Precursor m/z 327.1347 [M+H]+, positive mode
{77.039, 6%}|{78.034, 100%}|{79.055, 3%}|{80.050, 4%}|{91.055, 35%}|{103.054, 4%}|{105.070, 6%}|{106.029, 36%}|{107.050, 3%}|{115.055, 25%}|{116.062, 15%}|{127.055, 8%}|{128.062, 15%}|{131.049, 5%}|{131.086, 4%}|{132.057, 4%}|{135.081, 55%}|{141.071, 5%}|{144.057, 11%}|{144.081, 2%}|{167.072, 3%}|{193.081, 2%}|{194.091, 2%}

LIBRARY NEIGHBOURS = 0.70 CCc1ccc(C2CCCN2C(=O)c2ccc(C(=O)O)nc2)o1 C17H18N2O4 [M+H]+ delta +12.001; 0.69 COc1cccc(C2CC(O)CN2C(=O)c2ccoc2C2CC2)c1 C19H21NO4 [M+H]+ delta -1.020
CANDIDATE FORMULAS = C18H18N2O4 (+2.4 ppm), C10H19F5N2O4 (+2.8 ppm), C12H27N2O2PS2 (+7.0 ppm); 56 CHNOPSFCl formulas within 10 ppm
FORMULA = C18H18N2O4
SMILES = COc1ccc2c(c1)N(C(=O)c1ccnc(C(=O)O)c1)CCCC2
INSTRUMENT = Bruker timsTOF Pro 2
COLLISION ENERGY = 60 eV
CCS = 174.9
